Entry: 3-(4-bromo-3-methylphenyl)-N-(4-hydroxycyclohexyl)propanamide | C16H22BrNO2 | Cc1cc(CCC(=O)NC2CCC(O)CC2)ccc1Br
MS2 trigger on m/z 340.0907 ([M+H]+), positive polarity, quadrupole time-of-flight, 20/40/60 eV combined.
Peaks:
{pico 79.054 intens. 19 (C6H7+) | pico 81.070 intens. 47 (C6H9+) | pico 98.097 intens. 22 (C6H12N+) | pico 103.054 intens. 11 (C8H7+) | pico 104.062 intens. 21 (C8H8+) | pico 117.070 intens. 29 (C9H9+) | pico 118.078 intens. 50 (C9H10+) | pico 182.981 intens. 100 (C8H8Br+) | pico 196.997 intens. 61 (C9H10Br+) | pico 224.991 intens. 18 (C10H10BrO+) | pico 242.018 intens. 35 (C10H13BrNO+) | pico 340.091 intens. 87 (C16H23BrNO2+)}
